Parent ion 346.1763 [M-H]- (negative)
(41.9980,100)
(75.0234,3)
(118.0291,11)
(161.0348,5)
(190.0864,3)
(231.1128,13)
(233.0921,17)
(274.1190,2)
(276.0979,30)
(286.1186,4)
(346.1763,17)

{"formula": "C18H25N3O4", "precursor_ion": "C18H24N3O4-", "fragments": "276.0979 C13H14N3O4-, 233.0921 C12H13N2O3-, 231.1128 C13H15N2O2-, 161.0348 C8H5N2O2-, 41.9980 CNO-", "diagnostic_ions": "41.9980 = cyanate", "smiles": "CCCCCn1c(=O)[nH]c2cc(C(=O)NCCCOC)ccc2c1=O", "instrument": "Orbitrap ID-X", "collision_energy": "NCE 60"}
